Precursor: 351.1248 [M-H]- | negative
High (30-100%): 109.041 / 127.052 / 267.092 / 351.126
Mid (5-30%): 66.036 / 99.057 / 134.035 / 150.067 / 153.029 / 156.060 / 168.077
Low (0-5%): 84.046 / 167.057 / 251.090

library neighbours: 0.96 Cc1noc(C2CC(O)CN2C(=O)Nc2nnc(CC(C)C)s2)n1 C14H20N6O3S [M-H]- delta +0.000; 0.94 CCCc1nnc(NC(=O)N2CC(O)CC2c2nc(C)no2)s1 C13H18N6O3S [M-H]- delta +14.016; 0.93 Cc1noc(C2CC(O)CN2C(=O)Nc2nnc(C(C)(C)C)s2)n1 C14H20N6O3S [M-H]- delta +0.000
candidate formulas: C18H21FO6 (-0.4 ppm), C14H20N6O3S (+0.9 ppm), C9H23F3N6OS2 (-1.7 ppm), C13H24N2O7S (+4.7 ppm), C16H29ClO2S2 (+6.6 ppm); 84 CHNOPSFCl formulas within 10 ppm
formula: C14H20N6O3S
fragments: 267.092 C11H15N4O2S-, 168.077 C7H10N3O2-, 156.060 C6H10N3S-, 134.035 C6H4N3O-, 127.052 C5H7N2O2-, 109.041 C5H5N2O-, 99.057 C4H7N2O-, 66.036 C4H4N-
smiles: CCCCc1nnc(NC(=O)N2CC(O)CC2c2nc(C)no2)s1
instrument: Bruker timsTOF Pro 2
collision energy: stepped 20/40/60 eV
ccs: 192.2
